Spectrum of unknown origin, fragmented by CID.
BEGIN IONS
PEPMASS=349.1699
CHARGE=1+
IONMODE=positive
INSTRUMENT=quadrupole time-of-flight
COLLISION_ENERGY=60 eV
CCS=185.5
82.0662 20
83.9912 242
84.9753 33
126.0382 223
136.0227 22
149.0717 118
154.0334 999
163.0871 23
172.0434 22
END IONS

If [M+H]+ is correct, the neutral compound is 349.1699 - 1.0073 = 348.1626 Da.
Accurate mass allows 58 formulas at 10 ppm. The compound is C17H24N4O2S (+1.8 ppm, 8 rings plus double bonds).
Fragment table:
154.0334 C7H8NOS+, loss of C10H17N3O
149.0717 C8H9N2O+, loss of C9H16N2OS
126.0382 C6H8NS+, loss of C11H17N3O2
83.9912 C3H2NS+, loss of C14H23N3O2
Best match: COc1c(C2CCCN2C(=O)c2csc(C(C)C)n2)c(C)nn1C [C17H24N4O2S]
